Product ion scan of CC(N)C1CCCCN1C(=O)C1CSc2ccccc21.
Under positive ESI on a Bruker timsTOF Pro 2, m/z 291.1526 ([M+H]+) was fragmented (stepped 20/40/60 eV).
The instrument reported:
# above 30% of base peak
291.1532 [C16H23N2OS+]; 112.1125 [C7H14N+]; 135.0268 [C8H7S+]
# 5-30%
91.0545 [C7H7+]; 274.1265 [C16H20NOS+]; 95.0859 [C7H11+]; 84.0810 [C5H10N+]; 67.0545 [C5H7+]
CCS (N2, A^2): 166.6
